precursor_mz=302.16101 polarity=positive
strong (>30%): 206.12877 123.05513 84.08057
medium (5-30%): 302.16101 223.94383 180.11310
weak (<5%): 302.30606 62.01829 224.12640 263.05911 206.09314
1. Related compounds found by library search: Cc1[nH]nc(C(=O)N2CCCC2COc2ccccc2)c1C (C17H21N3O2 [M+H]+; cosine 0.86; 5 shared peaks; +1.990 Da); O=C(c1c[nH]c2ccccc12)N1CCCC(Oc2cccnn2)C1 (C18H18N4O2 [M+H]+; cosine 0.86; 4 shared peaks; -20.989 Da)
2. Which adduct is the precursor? [M+H]+
3. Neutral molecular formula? C15H19N5O2
4. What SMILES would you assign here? C1C(Oc2cnccn2)CCCN1C(=O)c1c(C)n[nH]c1C
5. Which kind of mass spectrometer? Orbitrap ID-X
6. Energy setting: NCE 15
